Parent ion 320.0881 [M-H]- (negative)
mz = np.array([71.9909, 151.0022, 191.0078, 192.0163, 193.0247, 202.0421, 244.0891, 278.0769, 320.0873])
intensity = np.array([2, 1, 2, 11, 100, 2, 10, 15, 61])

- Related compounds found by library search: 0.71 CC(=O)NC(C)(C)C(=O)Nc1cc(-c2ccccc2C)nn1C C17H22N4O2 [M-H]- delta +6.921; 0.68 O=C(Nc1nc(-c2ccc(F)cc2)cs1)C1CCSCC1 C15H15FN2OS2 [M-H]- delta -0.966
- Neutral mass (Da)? 321.0947
- Formula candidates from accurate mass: C23H12FN (0.0 ppm), C15H16FN3O2S (+2.0 ppm), C12H15ClF3N5 (-4.5 ppm); 61 CHNOPSFCl formulas within 10 ppm
- MolecularFormula: C15H16FN3O2S
- Which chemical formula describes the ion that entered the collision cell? C15H15FN3O2S-
- Suggested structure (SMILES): CC(=O)NC(C)(C)C(=O)Nc1nc(-c2ccc(F)cc2)cs1
- MS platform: Bruker timsTOF Pro 2
- Which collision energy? 20/40/60 eV combined
- Collision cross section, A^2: 179.3
